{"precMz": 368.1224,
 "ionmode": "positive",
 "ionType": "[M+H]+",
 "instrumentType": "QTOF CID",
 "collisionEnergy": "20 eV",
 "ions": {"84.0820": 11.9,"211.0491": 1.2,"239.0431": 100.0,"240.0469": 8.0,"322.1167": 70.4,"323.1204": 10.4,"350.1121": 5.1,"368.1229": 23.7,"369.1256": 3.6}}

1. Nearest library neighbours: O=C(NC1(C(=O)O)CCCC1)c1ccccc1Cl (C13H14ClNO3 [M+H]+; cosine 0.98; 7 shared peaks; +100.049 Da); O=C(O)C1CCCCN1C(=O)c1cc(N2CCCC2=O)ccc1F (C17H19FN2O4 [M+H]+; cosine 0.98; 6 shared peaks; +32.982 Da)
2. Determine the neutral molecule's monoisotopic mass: 367.1144
3. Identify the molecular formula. C17H16F3N3O3
4. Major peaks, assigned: 350.1121 C17H15F3N3O2+; 322.1167 C16H15F3N3O+; 239.0431 C11H6F3N2O+; 84.0820 C5H10N+
5. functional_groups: carboxylic acid; amide; benzene ring; piperidine; pyrazole; trifluoromethyl
6. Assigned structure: O=C(O)C1CCCCN1C(=O)c1cccc(-n2ccc(C(F)(F)F)n2)c1
7. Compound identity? (2R)-1-{3-[3-(trifluoromethyl)-1H-pyrazol-1-yl]benzoyl}piperidine-2-carboxylic acid
